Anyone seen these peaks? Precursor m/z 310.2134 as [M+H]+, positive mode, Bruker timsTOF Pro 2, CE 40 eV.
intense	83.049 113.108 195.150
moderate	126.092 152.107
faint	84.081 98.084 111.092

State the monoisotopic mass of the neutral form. 309.2052. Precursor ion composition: C16H28N3O3+. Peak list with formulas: 195.150 C11H19N2O+; 113.108 C6H13N2+; 83.049 C5H7O+. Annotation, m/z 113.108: C6H13N2+. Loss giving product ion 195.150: C5H9NO2. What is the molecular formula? C16H27N3O3. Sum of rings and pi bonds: 5. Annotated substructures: amide, tertiary amine, piperazine, morpholine. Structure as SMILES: CC1CC1C(=O)N1CCN(C(C)C(=O)N2CCOCC2)CC1. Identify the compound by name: 2-[4-(2-methylcyclopropanecarbonyl)piperazin-1-yl]-1-(morpholin-4-yl)propan-1-one.
